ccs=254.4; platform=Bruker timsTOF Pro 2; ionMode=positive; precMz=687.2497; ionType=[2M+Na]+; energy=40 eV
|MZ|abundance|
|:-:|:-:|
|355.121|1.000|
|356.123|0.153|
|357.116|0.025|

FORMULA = C16H20N4O2S
